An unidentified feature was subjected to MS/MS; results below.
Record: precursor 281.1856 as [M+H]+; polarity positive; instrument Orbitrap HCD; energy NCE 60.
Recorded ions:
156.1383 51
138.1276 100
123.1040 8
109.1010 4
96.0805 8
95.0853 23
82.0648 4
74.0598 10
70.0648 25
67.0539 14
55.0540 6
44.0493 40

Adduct [M+H]+ -> M = 281.1856 - 1.0073 = 280.1783 Da
7 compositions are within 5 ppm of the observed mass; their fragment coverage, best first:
C15H24N2O3 -1.3 ppm, 100%
C9H25N6O2P +2.4 ppm, 100%
C13H26F2N2S -0.5 ppm, 79%
Equal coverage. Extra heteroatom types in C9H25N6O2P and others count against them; C15H24N2O3 stands (-1.3 ppm, RDBE 5).
Top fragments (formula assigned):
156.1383 C9H18NO+, loss of C6H7NO2
138.1276 C9H16N+, loss of C6H9NO3
95.0853 C7H11+, loss of C8H14N2O3
70.0648 C4H8N+, loss of C11H17NO3
44.0493 C2H6N+, loss of C13H19NO3
Compound: CC(C)(O)C1CCN(Cc2noc3c2COCC3)CC1; Formula: C15H24N2O3
